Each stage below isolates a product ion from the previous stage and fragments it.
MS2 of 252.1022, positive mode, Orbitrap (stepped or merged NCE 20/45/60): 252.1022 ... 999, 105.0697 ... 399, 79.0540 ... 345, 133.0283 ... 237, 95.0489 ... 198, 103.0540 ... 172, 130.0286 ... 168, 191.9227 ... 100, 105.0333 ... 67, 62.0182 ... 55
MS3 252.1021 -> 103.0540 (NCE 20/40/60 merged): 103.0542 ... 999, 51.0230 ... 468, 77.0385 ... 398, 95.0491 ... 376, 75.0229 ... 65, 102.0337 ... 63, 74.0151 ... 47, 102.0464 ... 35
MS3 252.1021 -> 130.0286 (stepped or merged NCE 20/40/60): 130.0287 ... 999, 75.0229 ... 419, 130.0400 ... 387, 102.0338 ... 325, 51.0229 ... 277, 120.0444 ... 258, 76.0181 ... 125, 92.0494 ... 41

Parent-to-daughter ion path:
C16H14NO2+ -(C8H7NO2)-> C8H7+
C16H14NO2+ -(C8H10O)-> C8H4NO+
1. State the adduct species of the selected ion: [M+H-H2O]+
2. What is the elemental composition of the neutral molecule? C16H15NO3
3. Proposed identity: Ftaxilide
4. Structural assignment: Cc1cccc(C)c1NC(=O)c1ccccc1C(=O)O
